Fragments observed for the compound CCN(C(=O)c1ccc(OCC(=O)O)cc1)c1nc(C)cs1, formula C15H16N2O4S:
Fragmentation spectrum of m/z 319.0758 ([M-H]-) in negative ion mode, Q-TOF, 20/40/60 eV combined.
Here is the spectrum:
dominant (>30%): 112.0104 [C4H4N2S-]	141.0493 [C6H9N2S-]	261.0707 [C13H13N2O2S-]
CCS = 183.6
